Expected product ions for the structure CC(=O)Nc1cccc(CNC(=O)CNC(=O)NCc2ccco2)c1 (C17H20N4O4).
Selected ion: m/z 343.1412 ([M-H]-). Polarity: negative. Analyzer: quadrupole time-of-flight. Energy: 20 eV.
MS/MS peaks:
m/z 178.0988 Th, 9 | 204.0790 Th, 6 | 220.1093 Th, 100 | 246.0888 Th, 48 | 343.1405 Th, 5.
